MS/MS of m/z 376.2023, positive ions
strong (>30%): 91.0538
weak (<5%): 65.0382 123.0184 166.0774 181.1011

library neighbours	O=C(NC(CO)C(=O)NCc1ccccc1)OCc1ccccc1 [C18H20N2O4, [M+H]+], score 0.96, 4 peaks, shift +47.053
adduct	[M+H]+
candidate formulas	C23H25N3O2 (+0.9 ppm), C10H24F3N9O3 (-1.1 ppm), C14H31ClFN3O5 (+3.7 ppm); 30 CHNOPSFCl formulas within 5 ppm
formula	C23H25N3O2
fragments	91.0538 C7H7+
groups	amide; benzene ring; pyrazole
smiles	O=C(NC1CCCC1)c1cn(Cc2ccccc2)nc1OCc1ccccc1
name	1-benzyl-3-(benzyloxy)-N-cyclopentyl-1H-pyrazole-4-carboxamide
instrument	Orbitrap ID-X
collision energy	NCE 60
